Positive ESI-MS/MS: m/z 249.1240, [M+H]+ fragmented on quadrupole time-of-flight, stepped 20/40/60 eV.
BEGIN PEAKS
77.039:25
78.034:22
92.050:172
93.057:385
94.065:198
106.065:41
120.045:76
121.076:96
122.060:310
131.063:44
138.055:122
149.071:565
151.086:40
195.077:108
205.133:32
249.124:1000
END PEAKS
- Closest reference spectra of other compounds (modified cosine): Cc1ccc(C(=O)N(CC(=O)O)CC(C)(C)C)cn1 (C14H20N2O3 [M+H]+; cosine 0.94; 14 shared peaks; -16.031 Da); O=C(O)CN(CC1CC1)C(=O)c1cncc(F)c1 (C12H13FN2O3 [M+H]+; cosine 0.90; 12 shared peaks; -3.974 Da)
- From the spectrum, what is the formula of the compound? C13H16N2O3
- Identify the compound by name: 2-[N-(cyclopropylmethyl)-1-(5-methylpyridin-3-yl)formamido]acetic acid
- Compound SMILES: Cc1cncc(C(=O)N(CC(=O)O)CC2CC2)c1
